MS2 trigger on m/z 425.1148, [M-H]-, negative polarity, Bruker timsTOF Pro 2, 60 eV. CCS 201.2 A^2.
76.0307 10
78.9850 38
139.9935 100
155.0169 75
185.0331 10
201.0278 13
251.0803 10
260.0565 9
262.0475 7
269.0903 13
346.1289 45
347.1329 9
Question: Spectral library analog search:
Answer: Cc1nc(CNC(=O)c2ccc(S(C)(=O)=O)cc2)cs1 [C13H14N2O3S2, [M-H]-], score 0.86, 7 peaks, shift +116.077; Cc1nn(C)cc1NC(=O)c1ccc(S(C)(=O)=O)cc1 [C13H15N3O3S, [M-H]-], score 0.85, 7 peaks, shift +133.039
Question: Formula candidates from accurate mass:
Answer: C20H21F3N2O3S (-1.0 ppm), C11H23F4N6O3PS (-1.3 ppm), C11H21F3N4O10 (+2.6 ppm), C13H24FN6O5PS (-7.0 ppm); 255 CHNOPSFCl formulas within 10 ppm
Question: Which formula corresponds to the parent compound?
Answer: C20H21F3N2O3S
Question: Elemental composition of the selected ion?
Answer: C20H20F3N2O3S-
Question: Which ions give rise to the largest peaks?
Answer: 269.0903 C13H12F3N2O-; 201.0278 C8H4F3N2O-; 155.0169 C7H7O2S-; 139.9935 C6H4O2S-; 78.9850 CH3O2S-
Question: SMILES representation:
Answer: CS(=O)(=O)c1ccc(C(=O)Nc2cc(C(F)(F)F)ccc2N2CCCCC2)cc1
